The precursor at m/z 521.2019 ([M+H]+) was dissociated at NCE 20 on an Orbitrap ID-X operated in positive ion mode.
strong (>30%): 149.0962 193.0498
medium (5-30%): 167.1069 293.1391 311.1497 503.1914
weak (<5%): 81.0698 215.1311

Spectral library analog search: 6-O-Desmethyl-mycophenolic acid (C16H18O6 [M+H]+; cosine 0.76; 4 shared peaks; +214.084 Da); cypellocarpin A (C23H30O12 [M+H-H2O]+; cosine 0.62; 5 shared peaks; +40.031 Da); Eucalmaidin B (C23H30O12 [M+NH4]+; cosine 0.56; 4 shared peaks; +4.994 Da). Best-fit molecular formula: C26H32O11. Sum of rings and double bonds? 11. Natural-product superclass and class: Polyketides; Chromanes. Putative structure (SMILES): Cc1cc(=O)c2c(O)cc(OC3OC(COC(=O)C4=CCC(C(C)(C)O)CC4)C(O)C(O)C3O)cc2o1. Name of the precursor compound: cypellocarpin C. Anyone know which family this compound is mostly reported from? Myrtaceae.
